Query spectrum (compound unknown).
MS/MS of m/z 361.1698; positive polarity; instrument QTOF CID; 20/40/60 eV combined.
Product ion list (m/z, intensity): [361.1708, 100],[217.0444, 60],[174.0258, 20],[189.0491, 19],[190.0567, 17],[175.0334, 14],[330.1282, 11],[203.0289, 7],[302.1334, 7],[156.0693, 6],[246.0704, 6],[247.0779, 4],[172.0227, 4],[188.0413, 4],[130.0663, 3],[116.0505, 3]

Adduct [M+H]+ -> M = 361.1698 - 1.0073 = 360.1625 Da
Formula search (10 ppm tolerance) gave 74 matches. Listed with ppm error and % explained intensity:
C9H26FN8O2PS +1.2 ppm, 86%
C12H23F3N4O5 +1.3 ppm, 88%
C18H24N4O2S +1.5 ppm, 98%
C17H26ClFN2O3 +2.6 ppm, 89%
C16H26FN2O4P +3.1 ppm, 88%
Annotation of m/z 172.0227 as C10H6NS+ requires C18H24N4O2S; C17H26ClFN2O3 cannot supply it.
Final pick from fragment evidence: C18H24N4O2S, at +1.5 ppm, RDBE 9.
Fragment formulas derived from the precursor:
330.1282 C17H20N3O2S+, loss of methylamine (CH5N)
302.1334 C16H20N3OS+, loss of C2H5NO
217.0444 C11H9N2OS+, loss of C7H16N2O
203.0289 C10H7N2OS+, loss of C8H18N2O
190.0567 C10H10N2S+, loss of C8H15N2O2
189.0491 C10H9N2S+, loss of C8H16N2O2
175.0334 C9H7N2S+, loss of C9H18N2O2
174.0258 C9H6N2S+, loss of C9H19N2O2
156.0693 C10H8N2+, loss of C8H17N2O2S
Substructure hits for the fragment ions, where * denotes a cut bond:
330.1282 *C(=O)CN(CC(C)C)C(=O)c1cccc(-n2ccnc2SC)c1
302.1334 *CN(CC(C)C)C(=O)c1cccc(-n2ccnc2SC)c1
217.0444 *C(=O)c1cccc(-n2ccnc2SC)c1
203.0289 *Sc1nccn1-c1cccc(C(*)=O)c1
These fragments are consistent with N-methyl-2-[N-(2-methylpropyl)-1-{3-[2-(methylsulfanyl)-1H-imidazol-1-yl]phenyl}formamido]acetamide, C18H24N4O2S (CNC(=O)CN(CC(C)C)C(=O)c1cccc(-n2ccnc2SC)c1).
